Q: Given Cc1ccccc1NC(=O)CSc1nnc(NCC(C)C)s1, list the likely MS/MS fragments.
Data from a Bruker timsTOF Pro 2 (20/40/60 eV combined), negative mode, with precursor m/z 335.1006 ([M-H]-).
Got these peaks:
|m/z|intensidade [%]|
|---|---|
|187.0245|100|
|180.0490|37|
|335.1016|31|
|179.0410|27|
|97.0773|8|
|106.0663|7|
|143.9692|6|
|156.0600|3|
Collision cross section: 183.7
